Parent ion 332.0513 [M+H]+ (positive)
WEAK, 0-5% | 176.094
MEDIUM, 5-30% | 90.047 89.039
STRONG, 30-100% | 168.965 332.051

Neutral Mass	331.0433
Formula	C14H14BrN5
Rdbe	10
Smiles	CCn1cnc2c(NCc3ccccc3Br)ncnc21
Name	N-[(2-bromophenyl)methyl]-9-ethyl-9H-purin-6-amine
Instrument	Bruker timsTOF Pro 2
Collision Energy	stepped 20/40/60 eV
Ccs	164.3
